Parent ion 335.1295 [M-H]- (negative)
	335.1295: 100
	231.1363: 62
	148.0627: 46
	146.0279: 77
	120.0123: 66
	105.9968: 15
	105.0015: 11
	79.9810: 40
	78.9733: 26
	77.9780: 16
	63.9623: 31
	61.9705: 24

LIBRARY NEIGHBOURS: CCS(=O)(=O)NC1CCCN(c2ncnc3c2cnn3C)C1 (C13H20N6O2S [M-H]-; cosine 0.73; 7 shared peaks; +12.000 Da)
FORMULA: C14H20N6O2S
FRAGMENTS: 231.1363 C11H15N6-; 148.0627 C6H6N5-; 146.0279 C5H8NO2S-; 120.0123 C3H6NO2S-; 79.9810 H2NO2S-; 78.9733 HNO2S-; 63.9623 O2S-; 61.9705 NOS-
RDBE: 8
SMILES: N(C1CCN(c2ncnc3c2cnn3C)CC1)S(=O)(=O)C1CC1
INSTRUMENT: Orbitrap ID-X, MSn scans merged into one pseudo-MS2
COLLISION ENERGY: NCE 20/40/45/60 merged
